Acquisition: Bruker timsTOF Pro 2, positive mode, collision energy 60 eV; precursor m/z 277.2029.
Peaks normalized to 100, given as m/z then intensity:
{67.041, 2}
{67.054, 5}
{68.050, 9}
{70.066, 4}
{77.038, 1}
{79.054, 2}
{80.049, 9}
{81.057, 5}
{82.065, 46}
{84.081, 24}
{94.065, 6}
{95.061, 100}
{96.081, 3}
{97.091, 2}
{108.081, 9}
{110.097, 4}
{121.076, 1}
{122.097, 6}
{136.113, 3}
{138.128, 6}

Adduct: [M+H]+
Formula: C15H24N4O
Smiles: C=C(C)CN1CCC(NC(=O)Cc2cnn(C)c2)CC1
